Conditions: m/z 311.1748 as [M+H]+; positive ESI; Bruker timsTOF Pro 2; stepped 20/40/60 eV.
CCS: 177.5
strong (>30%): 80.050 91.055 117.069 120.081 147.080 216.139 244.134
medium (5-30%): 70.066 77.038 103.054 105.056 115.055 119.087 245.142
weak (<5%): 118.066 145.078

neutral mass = 310.1681
formula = C19H22N2O2
fragments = 244.134 C15H18NO2+, 216.139 C14H18NO+, 147.080 C10H11O+, 120.081 C8H10N+, 117.069 C9H9+, 103.054 C8H7+, 91.055 C7H7+, 80.050 C5H6N+
smiles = O=C(COc1ccc2c(c1)CCC2)N1CCCC1c1ccc[nH]1
